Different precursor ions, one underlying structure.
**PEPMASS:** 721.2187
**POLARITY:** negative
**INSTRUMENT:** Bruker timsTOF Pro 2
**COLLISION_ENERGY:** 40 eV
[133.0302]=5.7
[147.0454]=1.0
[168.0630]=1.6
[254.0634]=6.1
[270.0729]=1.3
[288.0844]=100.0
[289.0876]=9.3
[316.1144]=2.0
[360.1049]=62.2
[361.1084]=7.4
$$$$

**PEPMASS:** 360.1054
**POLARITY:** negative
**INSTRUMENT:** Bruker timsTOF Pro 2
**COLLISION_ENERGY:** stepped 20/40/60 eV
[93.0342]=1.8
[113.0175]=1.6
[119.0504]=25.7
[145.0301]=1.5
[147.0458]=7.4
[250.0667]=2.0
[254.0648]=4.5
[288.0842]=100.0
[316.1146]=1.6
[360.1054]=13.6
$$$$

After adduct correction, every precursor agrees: 361.1130 from 721.2187 as [2M-H]-, 361.1127 from 360.1054 as [M-H]-.
FORMULA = C19H17F2NO4
FRAGMENTS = from the [M-H]- precursor, 288.0842 C16H12F2NO2-; 254.0648 C12H10F2NO3-; 119.0504 C8H7O-
SMILES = O=C(O)CCN(Cc1ccc(F)c(F)c1)C(=O)C1Cc2ccccc2O1
NAME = 3-{N-[(3,4-difluorophenyl)methyl]-1-(2,3-dihydro-1-benzofuran-2-yl)formamido}propanoic acid
